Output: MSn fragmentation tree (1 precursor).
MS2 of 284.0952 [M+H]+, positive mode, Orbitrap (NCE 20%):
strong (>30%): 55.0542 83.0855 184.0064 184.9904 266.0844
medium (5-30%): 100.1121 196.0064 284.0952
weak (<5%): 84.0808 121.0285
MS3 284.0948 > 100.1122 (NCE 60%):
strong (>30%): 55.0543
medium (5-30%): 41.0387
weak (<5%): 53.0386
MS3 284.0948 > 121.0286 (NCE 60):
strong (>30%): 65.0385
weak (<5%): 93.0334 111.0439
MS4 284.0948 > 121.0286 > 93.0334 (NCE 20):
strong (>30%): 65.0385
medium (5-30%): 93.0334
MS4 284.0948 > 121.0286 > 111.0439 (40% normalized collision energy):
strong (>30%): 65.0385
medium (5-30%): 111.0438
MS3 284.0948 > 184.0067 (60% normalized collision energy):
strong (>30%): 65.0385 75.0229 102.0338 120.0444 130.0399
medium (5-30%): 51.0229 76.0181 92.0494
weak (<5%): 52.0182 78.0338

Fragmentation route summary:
C13H18NO4S+ -(C7H4O4S)-> C6H14N+
C13H18NO4S+ -(C6H13NO2S)-> C7H5O2+ -(CO)-> C6H5O+
C13H18NO4S+ -(C6H12O)-> C7H6NO3S+
- Provide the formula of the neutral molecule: C13H17NO4S
- Give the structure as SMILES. CC1CCCCN1S(=O)(=O)c1ccccc1C(=O)O
